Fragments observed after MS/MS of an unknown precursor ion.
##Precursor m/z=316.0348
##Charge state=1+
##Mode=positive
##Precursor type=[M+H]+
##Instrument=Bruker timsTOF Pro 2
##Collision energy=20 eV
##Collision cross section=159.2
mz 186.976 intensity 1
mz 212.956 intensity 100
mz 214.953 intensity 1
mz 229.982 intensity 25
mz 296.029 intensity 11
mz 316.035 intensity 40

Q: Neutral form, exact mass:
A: 315.0270
Q: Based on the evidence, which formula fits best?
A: C13H15BrFNO2
Q: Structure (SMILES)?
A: COc1ccc(Br)c(C(=O)NC2CCCC2F)c1
